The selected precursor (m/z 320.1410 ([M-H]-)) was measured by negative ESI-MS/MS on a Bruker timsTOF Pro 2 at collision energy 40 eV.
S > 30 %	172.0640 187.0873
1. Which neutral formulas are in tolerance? C19H19N3O2 (+1.7 ppm), C12H16FN9O (+6.5 ppm), C12H24FN5S2 (+8.0 ppm), C14H17F2N7 (-9.6 ppm); 33 CHNOPSFCl formulas within 10 ppm
2. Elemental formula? C19H19N3O2
3. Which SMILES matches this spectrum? CCc1ccc2nc(CC(=O)Nc3ccc(C)cc3)[nH]c(=O)c2c1
